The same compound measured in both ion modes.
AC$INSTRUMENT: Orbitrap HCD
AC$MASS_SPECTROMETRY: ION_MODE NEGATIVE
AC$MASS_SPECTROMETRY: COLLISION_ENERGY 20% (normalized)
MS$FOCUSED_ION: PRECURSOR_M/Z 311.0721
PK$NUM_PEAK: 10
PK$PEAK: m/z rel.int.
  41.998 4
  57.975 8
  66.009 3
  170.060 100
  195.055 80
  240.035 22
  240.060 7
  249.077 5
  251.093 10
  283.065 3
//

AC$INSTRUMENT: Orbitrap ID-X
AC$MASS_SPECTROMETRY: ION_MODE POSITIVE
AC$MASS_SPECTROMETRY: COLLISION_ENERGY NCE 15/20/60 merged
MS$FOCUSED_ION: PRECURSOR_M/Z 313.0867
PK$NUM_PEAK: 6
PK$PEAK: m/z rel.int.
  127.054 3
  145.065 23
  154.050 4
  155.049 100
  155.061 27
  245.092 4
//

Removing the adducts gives 312.0794 from 311.0721 as [M-H]-, 312.0794 from 313.0867 as [M+H]+.
Identify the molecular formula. C14H12N6OS
Assigned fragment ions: from the [M-H]- precursor, 170.060 C11H8NO-; 57.975 CNS-; 41.998 CNO-
Identify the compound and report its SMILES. Cn1nnc(NC(=S)NC(=O)c2ccc3ccccc3c2)n1
Name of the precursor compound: N-[(2-methyltetrazol-5-yl)carbamothioyl]naphthalene-2-carboxamide
